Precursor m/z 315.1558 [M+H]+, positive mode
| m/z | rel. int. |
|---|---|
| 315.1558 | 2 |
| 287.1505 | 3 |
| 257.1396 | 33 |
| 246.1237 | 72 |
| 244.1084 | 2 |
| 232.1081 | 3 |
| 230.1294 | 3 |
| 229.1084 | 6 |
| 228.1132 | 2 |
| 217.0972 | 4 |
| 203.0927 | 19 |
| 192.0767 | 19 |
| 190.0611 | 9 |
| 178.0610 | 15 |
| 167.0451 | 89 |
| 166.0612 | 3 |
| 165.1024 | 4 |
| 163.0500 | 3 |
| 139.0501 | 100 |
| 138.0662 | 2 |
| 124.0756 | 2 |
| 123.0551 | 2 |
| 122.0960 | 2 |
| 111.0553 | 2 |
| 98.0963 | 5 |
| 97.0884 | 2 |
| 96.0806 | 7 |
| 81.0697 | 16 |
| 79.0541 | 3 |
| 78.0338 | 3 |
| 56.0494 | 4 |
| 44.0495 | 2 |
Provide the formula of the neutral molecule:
C15H18N6O2
Neutral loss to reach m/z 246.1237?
C2H3N3
Elucidated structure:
NC(=O)c1ccc(C(=O)N2CCCC(Cn3ccnn3)C2)nc1
Which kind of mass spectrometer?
Orbitrap ID-X
Energy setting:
NCE 30
